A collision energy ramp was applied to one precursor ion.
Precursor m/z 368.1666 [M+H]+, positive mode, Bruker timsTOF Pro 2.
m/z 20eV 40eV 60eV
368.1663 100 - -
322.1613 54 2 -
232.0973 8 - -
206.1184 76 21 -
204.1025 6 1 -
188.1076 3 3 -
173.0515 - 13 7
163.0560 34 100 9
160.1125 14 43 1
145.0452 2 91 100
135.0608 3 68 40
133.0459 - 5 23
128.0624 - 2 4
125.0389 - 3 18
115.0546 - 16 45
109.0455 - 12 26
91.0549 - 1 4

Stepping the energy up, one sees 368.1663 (C22H23FNO3+) lose its lead to 145.0452 (C10H6F+).
FORMULA: C22H22FNO3
SMILES: O=C(C1CC1c1ccc(F)cc1)N1CCC(C(=O)O)(c2ccccc2)CC1
